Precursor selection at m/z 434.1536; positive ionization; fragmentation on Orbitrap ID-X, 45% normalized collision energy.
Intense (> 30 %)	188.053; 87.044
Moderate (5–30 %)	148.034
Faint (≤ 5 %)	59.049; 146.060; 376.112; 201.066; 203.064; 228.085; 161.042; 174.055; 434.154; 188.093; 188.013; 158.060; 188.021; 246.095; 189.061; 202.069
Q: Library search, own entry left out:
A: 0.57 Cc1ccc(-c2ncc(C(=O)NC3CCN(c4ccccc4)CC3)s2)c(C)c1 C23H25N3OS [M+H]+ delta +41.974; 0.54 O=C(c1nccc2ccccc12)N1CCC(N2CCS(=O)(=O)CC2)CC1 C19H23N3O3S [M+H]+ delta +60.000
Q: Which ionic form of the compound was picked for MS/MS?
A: [M+H]+
Q: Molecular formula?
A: C24H23N3O3S
Q: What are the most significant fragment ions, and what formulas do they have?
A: 188.053 C11H10NS+; 87.044 C4H7O2+; 59.049 C3H7O+
Q: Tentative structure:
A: Cc1ccc(-c2csc(Cn3nc(CC4OCCCO4)c4ccccc4c3=O)n2)cc1
Q: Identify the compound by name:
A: PHT-7.3
